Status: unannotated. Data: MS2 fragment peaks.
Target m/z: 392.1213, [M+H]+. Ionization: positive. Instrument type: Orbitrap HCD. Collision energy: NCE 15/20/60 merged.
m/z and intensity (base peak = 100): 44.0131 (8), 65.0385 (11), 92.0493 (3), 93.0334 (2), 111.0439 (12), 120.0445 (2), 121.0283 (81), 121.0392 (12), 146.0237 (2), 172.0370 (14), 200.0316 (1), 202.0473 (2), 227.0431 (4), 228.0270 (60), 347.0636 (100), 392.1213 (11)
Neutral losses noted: C2H7N (dimethylamine or ethylamine) to 347.0636. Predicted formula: C19H16F3N3O3. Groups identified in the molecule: amide, benzene ring, pyridine, furan, trifluoromethyl. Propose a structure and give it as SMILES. CCNC(=O)c1ccc(NC(=O)c2cc3c(C(F)(F)F)cc(C)nc3o2)cc1.
